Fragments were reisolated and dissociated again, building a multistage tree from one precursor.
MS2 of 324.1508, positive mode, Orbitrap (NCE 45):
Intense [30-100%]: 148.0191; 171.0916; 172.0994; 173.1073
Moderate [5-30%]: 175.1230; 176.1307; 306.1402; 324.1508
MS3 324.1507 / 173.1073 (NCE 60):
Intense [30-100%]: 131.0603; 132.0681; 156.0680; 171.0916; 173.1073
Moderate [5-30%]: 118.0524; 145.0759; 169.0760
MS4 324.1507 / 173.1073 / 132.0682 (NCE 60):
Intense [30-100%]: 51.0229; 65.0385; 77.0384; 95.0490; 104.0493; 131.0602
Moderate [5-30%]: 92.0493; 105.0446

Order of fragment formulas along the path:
C19H19FN3O+, minus C8H6FNO gives C11H13N2+, minus C3H5 gives C8H8N2+
Q: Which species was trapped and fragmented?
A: [M+H]+
Q: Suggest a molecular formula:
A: C19H18FN3O
Q: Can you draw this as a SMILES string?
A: N#Cc1ccc(C(=O)Nc2ccccc2N2CCCCC2)c(F)c1
Q: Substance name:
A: 4-cyano-2-fluoro-N-(2-piperidin-1-ylphenyl)benzamide
